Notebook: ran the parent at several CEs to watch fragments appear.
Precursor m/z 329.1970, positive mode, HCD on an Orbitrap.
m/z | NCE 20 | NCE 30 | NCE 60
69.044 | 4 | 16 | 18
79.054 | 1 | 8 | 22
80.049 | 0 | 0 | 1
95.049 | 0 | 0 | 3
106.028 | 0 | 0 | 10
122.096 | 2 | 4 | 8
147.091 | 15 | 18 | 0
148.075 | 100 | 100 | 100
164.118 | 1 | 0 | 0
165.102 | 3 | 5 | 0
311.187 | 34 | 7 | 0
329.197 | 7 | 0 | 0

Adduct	[M+H]+
Formula	C18H24N4O2
Smiles	c1ccnn1CC1CC(O)C(NC(=O)c2cc3n(c2)CCCC3)C1
